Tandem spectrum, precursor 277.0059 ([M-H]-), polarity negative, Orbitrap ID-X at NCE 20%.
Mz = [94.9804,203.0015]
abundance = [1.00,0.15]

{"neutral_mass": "278.0130", "formula": "C6H14O8S2", "precursor_ion": "C6H13O8S2-", "smiles": "O=S(C)(=O)OCC(O)C(O)COS(C)(=O)=O", "name": "Treosulfan"}
